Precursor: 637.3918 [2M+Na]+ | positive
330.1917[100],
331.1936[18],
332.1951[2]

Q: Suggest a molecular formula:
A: C15H25N5O2
Q: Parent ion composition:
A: C30H50N10NaO4+
Q: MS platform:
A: Bruker timsTOF Pro 2
Q: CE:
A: 20/40/60 eV combined
Q: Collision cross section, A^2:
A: 238.3
